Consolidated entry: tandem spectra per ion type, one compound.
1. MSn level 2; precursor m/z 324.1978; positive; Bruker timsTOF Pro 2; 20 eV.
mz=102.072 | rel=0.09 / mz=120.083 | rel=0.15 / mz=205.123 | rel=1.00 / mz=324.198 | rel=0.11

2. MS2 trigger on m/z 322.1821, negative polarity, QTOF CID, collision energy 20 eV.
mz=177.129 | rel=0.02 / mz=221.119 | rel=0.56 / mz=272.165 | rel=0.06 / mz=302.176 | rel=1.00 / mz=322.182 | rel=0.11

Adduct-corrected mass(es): 323.1905 from 324.1978 as [M+H]+; 323.1894 from 322.1821 as [M-H]-.
Question: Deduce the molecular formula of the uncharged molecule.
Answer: C18H26FNO3
Question: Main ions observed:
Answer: from the [M+H]+ precursor, 120.083 C5H11FNO+; 102.072 C5H9FN+
Question: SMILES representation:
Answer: CC(C)c1cc(C(=O)N2CC(F)CC2CO)c(O)c(C(C)C)c1
